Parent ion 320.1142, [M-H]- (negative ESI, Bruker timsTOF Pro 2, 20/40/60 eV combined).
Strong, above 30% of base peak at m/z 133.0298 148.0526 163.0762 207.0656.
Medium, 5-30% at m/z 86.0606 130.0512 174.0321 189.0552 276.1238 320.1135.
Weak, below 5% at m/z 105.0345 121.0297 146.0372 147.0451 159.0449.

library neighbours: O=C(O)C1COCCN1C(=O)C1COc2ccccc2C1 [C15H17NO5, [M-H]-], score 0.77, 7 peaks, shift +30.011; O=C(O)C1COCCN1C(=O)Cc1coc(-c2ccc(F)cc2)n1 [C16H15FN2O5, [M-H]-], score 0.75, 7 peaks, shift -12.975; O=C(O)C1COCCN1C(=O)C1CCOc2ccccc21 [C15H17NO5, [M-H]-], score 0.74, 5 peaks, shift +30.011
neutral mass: 321.1212
candidate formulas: C16H19NO6 (+0.7 ppm), C9H19N7O4S (-1.4 ppm), C10H21F2NO8 (-6.4 ppm); 46 CHNOPSFCl formulas within 10 ppm
formula: C16H19NO6
precursor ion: C16H18NO6-
fragments: 163.0762 C10H11O2-, 148.0526 C9H8O2-, 133.0298 C8H5O2-
name: 4-(7-methoxy-3,4-dihydro-2H-1-benzopyran-3-carbonyl)morpholine-3-carboxylic acid
smiles: C1(C(=O)O)COCCN1C(=O)C1COc2cc(OC)ccc2C1
